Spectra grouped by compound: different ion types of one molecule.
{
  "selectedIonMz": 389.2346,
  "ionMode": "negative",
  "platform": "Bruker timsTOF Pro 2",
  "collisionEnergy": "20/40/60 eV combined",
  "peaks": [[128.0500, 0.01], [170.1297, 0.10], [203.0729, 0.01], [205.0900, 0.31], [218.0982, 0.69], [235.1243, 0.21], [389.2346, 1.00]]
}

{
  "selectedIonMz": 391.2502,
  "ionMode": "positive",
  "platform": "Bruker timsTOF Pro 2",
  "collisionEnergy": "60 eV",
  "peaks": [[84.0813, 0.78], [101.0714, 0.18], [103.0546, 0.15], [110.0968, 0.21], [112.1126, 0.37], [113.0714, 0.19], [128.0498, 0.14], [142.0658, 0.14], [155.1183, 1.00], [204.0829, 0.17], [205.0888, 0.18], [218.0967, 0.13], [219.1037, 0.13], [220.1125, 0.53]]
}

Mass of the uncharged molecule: 390.2419 from 389.2346 as [M-H]-; 390.2429 from 391.2502 as [M+H]+.
FORMULA: C24H30N4O
FRAGMENTS: from the [M+H]+ precursor, 220.1125 C16H14N+; 155.1183 C8H15N2O+; 112.1126 C7H14N+; 110.0968 C7H12N+; 84.0813 C5H10N+
SMILES: c1(C(CNC(=O)NCCCN2CCCC2)c2c[nH]c3ccccc23)ccccc1
